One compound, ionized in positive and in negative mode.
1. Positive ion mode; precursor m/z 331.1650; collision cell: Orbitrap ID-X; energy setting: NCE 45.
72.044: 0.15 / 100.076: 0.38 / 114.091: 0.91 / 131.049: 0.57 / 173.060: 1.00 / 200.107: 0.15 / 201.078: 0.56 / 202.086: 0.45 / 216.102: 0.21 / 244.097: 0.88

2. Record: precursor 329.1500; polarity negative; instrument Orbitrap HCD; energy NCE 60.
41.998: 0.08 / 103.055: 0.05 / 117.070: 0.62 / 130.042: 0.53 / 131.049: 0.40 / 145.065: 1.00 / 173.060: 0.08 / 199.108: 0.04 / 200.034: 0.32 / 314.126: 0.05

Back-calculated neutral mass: 330.1577 from 331.1650 as [M+H]+, 330.1573 from 329.1500 as [M-H]-.
{"formula": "C18H22N2O4", "fragments": "from the [M+H]+ precursor, 244.097 C14H14NO3+; 201.078 C12H11NO2+; 173.060 C11H9O2+; 131.049 C9H7O+; 114.091 C6H12NO+", "smiles": "CC(=O)C1=C(O)C(=O)N(CCN2CCOCC2)C1c1ccccc1"}
